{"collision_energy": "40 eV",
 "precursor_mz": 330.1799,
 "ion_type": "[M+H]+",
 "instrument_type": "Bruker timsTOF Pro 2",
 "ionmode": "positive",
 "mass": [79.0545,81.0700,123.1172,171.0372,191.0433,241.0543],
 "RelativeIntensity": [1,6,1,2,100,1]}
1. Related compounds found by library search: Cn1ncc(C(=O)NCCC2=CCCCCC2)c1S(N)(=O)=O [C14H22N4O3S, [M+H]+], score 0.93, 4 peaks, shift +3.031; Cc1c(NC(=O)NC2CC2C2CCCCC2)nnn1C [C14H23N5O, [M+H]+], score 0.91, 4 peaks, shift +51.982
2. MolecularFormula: C16H22F3N3O
3. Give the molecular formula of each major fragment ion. 191.0433 C7H6F3N2O+; 81.0700 C6H9+
4. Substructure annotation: amide; pyrazole; trifluoromethyl
5. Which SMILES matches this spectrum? Cc1nn(CC(F)(F)F)cc1C(=O)N1CC2(CCC2)C1C(C)C
